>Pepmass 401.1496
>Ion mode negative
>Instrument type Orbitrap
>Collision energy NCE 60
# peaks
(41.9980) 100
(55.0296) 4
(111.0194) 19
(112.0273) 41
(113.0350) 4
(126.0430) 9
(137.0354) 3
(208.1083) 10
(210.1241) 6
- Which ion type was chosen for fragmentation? [M-H]-
- What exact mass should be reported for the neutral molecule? 402.1571
- Candidate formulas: C14H28F2N4O3S2 (-0.5 ppm), C19H23ClN6O2 (-0.6 ppm), C11H21F3N8O5 (-4.5 ppm); 69 CHNOPSFCl formulas within 5 ppm
- Which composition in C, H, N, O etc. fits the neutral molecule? C19H23ClN6O2
- Which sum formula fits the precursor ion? C19H22ClN6O2-
- Which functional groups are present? imide; tertiary amine; urea; benzene ring; piperidine; aryl chloride
- Identify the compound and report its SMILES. Cn1c(CN2CCC(C3(C)NC(=O)NC3=O)CC2)nnc1-c1ccc(Cl)cc1
